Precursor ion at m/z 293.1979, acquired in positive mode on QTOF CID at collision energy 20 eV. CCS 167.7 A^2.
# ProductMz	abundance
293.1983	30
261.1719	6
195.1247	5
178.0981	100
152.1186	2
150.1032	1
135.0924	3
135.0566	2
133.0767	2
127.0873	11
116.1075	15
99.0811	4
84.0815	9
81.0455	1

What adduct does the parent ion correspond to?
[M+H]+
Any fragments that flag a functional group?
84.0815 = tetrahydropyridinium (piperidine type)
Which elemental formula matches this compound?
C15H24N4O2
Number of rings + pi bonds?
6
Name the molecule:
N-(1-cyclopropyl-2-methoxyethyl)-2-(1H-pyrazol-4-yl)piperidine-1-carboxamide
Predicted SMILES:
COCC(NC(=O)N1CCCCC1c1cn[nH]c1)C1CC1
